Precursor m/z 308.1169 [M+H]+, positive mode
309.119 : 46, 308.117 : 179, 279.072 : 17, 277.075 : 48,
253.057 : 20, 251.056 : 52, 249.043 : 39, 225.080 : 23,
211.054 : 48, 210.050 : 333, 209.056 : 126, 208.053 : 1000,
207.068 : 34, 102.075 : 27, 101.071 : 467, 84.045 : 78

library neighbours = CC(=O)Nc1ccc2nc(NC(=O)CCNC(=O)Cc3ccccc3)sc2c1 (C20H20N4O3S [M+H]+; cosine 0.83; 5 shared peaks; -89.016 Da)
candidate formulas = C12H19ClFN3O3 (-0.9 ppm), C13H23ClNO3P (-2.6 ppm), C15H18ClN3O2 (+2.8 ppm); 41 CHNOPSFCl formulas within 10 ppm
formula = C15H18ClN3O2
groups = lactam, urea, benzene ring, aryl chloride
smiles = O=C1CC(NC(=O)N2CCC2)C(c2ccc(Cl)cc2)N1C
instrument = Bruker timsTOF Pro 2
collision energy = 20 eV
ccs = 175.0
